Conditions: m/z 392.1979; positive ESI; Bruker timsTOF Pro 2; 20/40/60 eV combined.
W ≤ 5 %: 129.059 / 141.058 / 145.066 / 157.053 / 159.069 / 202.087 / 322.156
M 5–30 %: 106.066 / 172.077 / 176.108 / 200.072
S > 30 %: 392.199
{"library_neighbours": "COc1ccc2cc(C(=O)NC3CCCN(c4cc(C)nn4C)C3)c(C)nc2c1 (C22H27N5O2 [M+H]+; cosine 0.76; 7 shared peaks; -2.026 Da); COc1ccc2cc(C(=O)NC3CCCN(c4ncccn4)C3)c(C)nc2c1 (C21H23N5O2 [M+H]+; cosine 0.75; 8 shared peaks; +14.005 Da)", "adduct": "[M+H]+", "formula": "C23H25N3O3", "fragments": "322.156 C19H20N3O2+; 202.087 C12H12NO2+; 200.072 C12H10NO2+; 176.108 C11H14NO+; 172.077 C11H10NO+; 157.053 C10H7NO+; 106.066 C7H8N+", "groups": "amide; methoxy; benzene ring; pyridine", "smiles": "CCCC(=O)Nc1cccc(CNC(=O)c2cc3ccc(OC)cc3nc2C)c1", "name": "N-[(3-butanamidophenyl)methyl]-7-methoxy-2-methylquinoline-3-carboxamide"}
